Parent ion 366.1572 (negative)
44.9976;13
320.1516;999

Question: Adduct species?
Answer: [M+HCOO]-
Question: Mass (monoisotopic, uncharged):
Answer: 321.1590
Question: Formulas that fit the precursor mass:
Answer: C18H19N5O (+0.1 ppm), C10H20F5N5O (+0.6 ppm), C13H19F4N5 (+4.2 ppm), C7H22ClF2N9O (-4.3 ppm); 13 CHNOPSFCl formulas within 5 ppm
Question: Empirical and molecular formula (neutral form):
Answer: C18H19N5O
Question: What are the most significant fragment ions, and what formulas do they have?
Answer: 320.1516 C18H18N5O-
Question: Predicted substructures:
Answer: amide, benzene ring, pyridine, piperidine
Question: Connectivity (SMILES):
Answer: Cc1nc(C2CCN(C(=O)c3ccc4ncccc4c3)CC2)n[nH]1
Question: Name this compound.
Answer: 6-[4-(5-METHYL-4H-1,2,4-TRIAZOL-3-YL)PIPERIDINE-1-CARBONYL]QUINOLINE
Question: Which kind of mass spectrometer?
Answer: Orbitrap ID-X
Question: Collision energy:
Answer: 20% (normalized)
